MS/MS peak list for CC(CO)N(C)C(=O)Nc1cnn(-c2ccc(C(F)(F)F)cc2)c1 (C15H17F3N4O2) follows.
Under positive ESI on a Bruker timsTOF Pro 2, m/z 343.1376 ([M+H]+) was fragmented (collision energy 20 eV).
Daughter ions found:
mz,intensity,formula
72.081,9,C4H10N+
90.092,100,C4H12NO+
228.073,2,C10H9F3N3+
254.054,25,C11H7F3N3O+
343.138,32,C15H18F3N4O2+
Ion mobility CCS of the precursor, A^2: 185.4
